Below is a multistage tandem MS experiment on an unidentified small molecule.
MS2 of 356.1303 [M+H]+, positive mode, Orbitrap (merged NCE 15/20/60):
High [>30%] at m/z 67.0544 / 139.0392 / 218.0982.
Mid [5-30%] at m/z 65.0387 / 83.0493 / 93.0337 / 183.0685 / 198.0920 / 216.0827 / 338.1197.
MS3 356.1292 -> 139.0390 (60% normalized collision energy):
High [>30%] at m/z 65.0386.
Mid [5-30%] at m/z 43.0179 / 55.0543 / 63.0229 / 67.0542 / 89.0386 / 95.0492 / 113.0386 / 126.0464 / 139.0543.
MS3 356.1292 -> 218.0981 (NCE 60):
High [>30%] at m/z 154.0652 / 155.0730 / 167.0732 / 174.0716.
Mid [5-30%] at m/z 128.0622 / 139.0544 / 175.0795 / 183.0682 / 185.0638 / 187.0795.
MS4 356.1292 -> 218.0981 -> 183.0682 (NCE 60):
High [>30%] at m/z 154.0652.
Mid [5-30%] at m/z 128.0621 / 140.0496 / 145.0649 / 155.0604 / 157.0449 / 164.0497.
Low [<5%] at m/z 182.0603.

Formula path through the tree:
C20H19FNO4+ -(C13H12FNO)-> C7H7O3+
C20H19FNO4+ -(C7H6O3)-> C13H13FNO+ -(CH4F)-> C12H9NO+
State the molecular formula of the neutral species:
C20H18FNO4
Name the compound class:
Benzene and substituted derivatives / Biphenyls and derivatives
Canonical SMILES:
COc1cccc(-c2ccc(NC(=O)C3=C(C(=O)O)CCC3)c(F)c2)c1
Title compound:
Vidofludimus
